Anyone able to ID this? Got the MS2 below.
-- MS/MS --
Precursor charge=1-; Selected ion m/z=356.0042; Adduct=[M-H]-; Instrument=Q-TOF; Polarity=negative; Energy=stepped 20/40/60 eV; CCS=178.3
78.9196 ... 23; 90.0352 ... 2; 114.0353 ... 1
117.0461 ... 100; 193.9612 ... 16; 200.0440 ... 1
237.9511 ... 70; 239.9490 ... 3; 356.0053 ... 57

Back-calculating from [M-H]-, 356.0042 + 1.0073 yields a neutral mass of 357.0115 Da.
Allowing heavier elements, C16H12BrN3O2 fits at +0.5 ppm (RDBE 12).
Interpreting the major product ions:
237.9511 C9H5BrNO2-, loss of C7H6N2
193.9612 C8H5BrN-, loss of C8H6N2O2
117.0461 C7H5N2-, loss of C9H6BrNO2
78.9196 Br-, loss of C16H11N3O2; bromide
Fragment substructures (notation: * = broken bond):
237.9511 *C(=O)CNC(=O)c1cccc(Br)c1
117.0461 *Nc1cccc(C#N)c1
On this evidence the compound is 2-[(3-bromophenyl)formamido]-N-(3-cyanophenyl)acetamide (C16H12BrN3O2), SMILES N#Cc1cccc(NC(=O)CNC(=O)c2cccc(Br)c2)c1.
